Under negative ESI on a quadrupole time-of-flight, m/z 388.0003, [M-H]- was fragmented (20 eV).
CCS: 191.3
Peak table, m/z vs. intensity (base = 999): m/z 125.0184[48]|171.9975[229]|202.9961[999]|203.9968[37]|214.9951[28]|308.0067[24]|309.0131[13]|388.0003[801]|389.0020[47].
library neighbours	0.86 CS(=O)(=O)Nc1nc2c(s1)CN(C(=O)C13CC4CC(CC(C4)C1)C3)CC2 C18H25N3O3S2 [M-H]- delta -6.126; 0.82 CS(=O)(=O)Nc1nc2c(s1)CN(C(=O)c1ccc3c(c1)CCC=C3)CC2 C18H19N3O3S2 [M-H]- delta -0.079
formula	C14H13ClFN3O3S2
groups	amide, sulfonamide, benzene ring, thiazole, aryl fluoride, aryl chloride
name	N-[5-(3-chloro-4-fluorobenzoyl)-4H,5H,6H,7H-[1,3]thiazolo[5,4-c]pyridin-2-yl]methanesulfonamide
smiles	CS(=O)(=O)Nc1nc2c(s1)CN(C(=O)c1ccc(F)c(Cl)c1)CC2
